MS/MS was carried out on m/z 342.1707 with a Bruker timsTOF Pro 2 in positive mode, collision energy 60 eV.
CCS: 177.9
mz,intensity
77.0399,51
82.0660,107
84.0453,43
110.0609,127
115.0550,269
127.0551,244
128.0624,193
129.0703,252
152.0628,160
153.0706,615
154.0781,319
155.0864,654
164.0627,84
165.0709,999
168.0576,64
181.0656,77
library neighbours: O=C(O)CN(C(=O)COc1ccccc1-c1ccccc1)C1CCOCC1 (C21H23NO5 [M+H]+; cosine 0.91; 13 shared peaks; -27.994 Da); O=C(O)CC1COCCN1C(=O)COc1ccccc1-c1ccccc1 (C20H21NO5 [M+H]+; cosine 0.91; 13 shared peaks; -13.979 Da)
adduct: [M+H]+
neutral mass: 341.1627
formula: C20H23NO4
diagnostic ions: 77.0399 = phenyl
groups: amide, alcohol, methoxy, benzene ring, pyrrolidine
smiles: COC1CC(CO)N(C(=O)COc2ccccc2-c2ccccc2)C1
name: 2-{[1,1'-biphenyl]-2-yloxy}-1-[(2S,4S)-2-(hydroxymethyl)-4-methoxypyrrolidin-1-yl]ethan-1-one
